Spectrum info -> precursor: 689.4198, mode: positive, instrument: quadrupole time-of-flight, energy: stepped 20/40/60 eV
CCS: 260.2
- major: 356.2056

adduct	[2M+Na]+
neutral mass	333.2165
formula	C17H27N5O2
fragments	356.2056 C17H27N5NaO2+
rdbe	7
